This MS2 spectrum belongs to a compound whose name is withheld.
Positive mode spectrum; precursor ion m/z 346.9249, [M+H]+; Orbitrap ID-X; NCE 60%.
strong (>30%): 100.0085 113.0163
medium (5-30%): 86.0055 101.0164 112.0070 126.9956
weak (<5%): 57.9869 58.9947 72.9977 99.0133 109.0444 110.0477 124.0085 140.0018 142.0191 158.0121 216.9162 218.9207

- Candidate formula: C11H8BrClN2O2S
- Candidate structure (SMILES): O=C(COc1ccc(Cl)cc1Br)Nc1nccs1
